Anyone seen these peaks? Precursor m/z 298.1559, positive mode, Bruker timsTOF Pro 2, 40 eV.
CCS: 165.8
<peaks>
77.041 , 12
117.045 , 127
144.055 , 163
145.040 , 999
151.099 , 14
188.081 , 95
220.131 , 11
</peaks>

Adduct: [M+H-CH3OH]+. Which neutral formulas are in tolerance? C10H25ClFN7O2 (+1.9 ppm), C18H23N3O3 (+2.7 ppm), C9H28N7O2PS (-4.4 ppm); 35 CHNOPSFCl formulas within 10 ppm. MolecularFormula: C18H23N3O3. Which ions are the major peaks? 188.081 C10H10N3O+, 145.040 C8H5N2O+, 144.055 C8H6N3+, 117.045 C7H5N2+. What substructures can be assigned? amide; methoxy; benzene ring; morpholine; imidazole. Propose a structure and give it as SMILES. COC1CCCC1C1COCCN1C(=O)c1cccc2[nH]cnc12.
